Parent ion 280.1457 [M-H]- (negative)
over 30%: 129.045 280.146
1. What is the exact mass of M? 281.1528
2. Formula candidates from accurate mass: C9H21ClFN7 (-0.4 ppm), C17H19N3O (+0.6 ppm), C15H24NO2P (-5.3 ppm), C16H24ClNO (-5.9 ppm); 15 CHNOPSFCl formulas within 10 ppm
3. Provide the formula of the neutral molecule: C17H19N3O
4. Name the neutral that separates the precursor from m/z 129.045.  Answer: C9H13NO
5. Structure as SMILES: O=C(NC1CC12CCCCC2)c1ccnc2ccncc12
6. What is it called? N-{spiro[2.5]octan-1-yl}-1,6-naphthyridine-4-carboxamide
7. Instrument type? Bruker timsTOF Pro 2
8. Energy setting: stepped 20/40/60 eV
9. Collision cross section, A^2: 180.9
